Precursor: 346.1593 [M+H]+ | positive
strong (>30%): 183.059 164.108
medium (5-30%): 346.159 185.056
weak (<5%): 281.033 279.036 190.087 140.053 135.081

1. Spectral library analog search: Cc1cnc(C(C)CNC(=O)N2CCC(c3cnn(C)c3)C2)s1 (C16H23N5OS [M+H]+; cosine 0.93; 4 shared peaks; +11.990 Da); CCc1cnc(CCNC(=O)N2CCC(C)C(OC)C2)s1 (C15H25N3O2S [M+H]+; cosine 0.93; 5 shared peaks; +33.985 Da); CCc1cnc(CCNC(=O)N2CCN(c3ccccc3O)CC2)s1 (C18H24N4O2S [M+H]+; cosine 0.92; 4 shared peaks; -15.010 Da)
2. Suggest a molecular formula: C18H23N3O2S
3. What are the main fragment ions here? 183.059 C8H11N2OS+; 164.108 C10H14NO+
4. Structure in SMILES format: CCc1cnc(CCNC(=O)N2CCc3c(cccc3OC)C2)s1
5. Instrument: Bruker timsTOF Pro 2
6. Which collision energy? 20 eV
7. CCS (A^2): 188.1
